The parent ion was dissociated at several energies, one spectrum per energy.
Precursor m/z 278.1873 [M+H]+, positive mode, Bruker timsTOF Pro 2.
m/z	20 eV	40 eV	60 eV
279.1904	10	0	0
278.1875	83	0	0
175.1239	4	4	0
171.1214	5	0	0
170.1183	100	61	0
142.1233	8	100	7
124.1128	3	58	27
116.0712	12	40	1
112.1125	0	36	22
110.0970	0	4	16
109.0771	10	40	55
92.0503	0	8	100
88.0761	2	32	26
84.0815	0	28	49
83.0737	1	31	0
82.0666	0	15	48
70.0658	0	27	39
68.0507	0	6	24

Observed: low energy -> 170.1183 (C9H16NO2+) base peak; high energy -> 92.0503 (C6H6N+) base peak.
1. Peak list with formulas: 170.1183 C9H16NO2+, 142.1233 C8H16NO+, 124.1128 C8H14N+, 116.0712 C5H10NO2+, 112.1125 C7H14N+, 110.0970 C7H12N+, 109.0771 C6H9N2+, 92.0503 C6H6N+
2. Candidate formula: C15H23N3O2
3. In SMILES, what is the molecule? CCC(C(=O)O)N1CCC(Nc2cccc(C)n2)CC1
